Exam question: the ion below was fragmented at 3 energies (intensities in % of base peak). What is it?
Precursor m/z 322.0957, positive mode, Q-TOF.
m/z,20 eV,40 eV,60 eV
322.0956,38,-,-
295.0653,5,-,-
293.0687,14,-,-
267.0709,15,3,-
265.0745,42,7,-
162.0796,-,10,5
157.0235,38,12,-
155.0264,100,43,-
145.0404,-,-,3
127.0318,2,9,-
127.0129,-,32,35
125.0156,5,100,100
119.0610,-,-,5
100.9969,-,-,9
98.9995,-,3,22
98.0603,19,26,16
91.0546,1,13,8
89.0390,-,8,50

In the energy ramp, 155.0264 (C8H8ClO+) starts as the base peak and 125.0156 (C7H6Cl+) ends as it.
{"adduct": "[M+H]+", "fragments": "293.0687 C14H14ClN2O3+; 265.0745 C13H14ClN2O2+; 155.0264 C8H8ClO+; 125.0156 C7H6Cl+; 98.9995 C5H4Cl+; 98.0603 C5H8NO+; 91.0546 C7H7+; 89.0390 C7H5+", "formula": "C15H16ClN3O3", "smiles": "COc1ccc(Cl)cc1Cc1noc(C2(C)CNC(=O)C2)n1", "name": "4-{3-[(5-chloro-2-methoxyphenyl)methyl]-1,2,4-oxadiazol-5-yl}-4-methylpyrrolidin-2-one"}
